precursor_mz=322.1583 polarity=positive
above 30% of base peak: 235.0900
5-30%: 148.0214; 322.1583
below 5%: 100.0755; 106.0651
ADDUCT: [M+H]+
CANDIDATE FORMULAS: C16H23N3O2S (-0.2 ppm), C14H25FNO4P (+1.6 ppm), C16H20F5N (-1.8 ppm), C11H24ClN7S (+2.4 ppm), C11H23F4N3OS (+3.8 ppm); 15 CHNOPSFCl formulas within 5 ppm
FORMULA: C16H23N3O2S
SMILES: CCCC(=O)NC(=S)Nc1ccc(CN2CCOCC2)cc1
INSTRUMENT: Orbitrap ID-X
COLLISION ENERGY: NCE 15%
